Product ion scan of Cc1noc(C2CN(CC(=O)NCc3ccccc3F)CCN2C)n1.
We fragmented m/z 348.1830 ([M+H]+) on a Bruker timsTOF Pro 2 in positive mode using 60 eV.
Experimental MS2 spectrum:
70.0660:4 82.0662:14 83.0613:32 96.0688:4 97.0765:23 98.0844:100 109.0454:5 111.0923:41
Collision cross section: 183.3
